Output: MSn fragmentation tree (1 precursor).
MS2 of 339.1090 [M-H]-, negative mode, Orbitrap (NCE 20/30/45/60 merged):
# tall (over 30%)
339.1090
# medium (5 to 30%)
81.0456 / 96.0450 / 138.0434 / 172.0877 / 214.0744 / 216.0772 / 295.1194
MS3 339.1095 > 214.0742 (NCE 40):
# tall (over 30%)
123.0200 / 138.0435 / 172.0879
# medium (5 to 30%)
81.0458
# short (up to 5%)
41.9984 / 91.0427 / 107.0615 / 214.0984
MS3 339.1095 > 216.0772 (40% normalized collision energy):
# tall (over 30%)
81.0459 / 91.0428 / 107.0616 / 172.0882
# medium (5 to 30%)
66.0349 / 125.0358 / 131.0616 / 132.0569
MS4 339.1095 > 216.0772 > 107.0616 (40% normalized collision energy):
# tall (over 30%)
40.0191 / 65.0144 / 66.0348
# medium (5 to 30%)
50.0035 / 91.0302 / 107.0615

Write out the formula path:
C17H15N4O4- -(C5H5N2O2)-> C12H10N2O2-
C17H15N4O4- -(C6H5NO2)-> C11H10N3O2-
Formula: C17H16N4O4
Smiles: Cc1noc(C)c1C(=O)Nc1cccc(-n2ncc(C(=O)O)c2C)c1
